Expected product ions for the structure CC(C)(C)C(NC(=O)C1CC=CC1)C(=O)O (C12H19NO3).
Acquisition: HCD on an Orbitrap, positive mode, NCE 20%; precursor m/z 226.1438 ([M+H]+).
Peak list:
Ion m/z = 67.0539 86.0960 95.0488 132.1016 180.1381 208.1331 226.1436
height = 0.48 1.00 0.11 0.26 0.40 0.04 0.04
label = [C5H7+] [C5H12N+] [C6H7O+] [C6H14NO2+] [C11H18NO+] [C12H18NO2+] [C12H20NO3+]
